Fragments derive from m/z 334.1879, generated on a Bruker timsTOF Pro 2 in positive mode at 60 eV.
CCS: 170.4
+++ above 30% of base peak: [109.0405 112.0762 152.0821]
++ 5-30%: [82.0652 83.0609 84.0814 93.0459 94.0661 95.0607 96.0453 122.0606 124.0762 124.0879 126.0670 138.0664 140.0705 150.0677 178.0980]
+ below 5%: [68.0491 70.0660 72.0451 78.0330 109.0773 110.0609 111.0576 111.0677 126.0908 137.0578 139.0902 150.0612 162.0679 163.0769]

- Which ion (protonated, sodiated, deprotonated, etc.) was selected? [M+H]+
- Predicted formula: C16H23N5O3
- Library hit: 4-[4-(4-methoxypyrimidin-2-yl)piperazine-1-carbonyl]-1-methylpiperidin-2-one
- SMILES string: COc1ccnc(N2CCN(C(=O)C3CCN(C)C(=O)C3)CC2)n1
